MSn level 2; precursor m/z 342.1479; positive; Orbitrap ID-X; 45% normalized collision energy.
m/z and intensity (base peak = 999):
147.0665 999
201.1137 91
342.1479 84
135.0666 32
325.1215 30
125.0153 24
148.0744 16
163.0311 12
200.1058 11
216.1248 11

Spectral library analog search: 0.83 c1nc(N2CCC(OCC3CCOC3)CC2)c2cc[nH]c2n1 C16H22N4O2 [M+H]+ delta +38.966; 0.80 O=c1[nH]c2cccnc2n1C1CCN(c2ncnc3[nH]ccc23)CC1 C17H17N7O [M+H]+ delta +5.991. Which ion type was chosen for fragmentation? [M+H]+. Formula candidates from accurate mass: C18H20ClN5 (-0.3 ppm), C23H19NO2 (-2.8 ppm), C14H21FN5O2P (-3.1 ppm), C15H26ClF2NOS (+4.3 ppm); 27 CHNOPSFCl formulas within 5 ppm. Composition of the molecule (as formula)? C18H20ClN5. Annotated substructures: primary amine, benzene ring, piperidine, pyrimidine, aryl chloride. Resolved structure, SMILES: NC1(Cc2ccc(Cl)cc2)CCN(c2ncnc3[nH]ccc23)CC1.
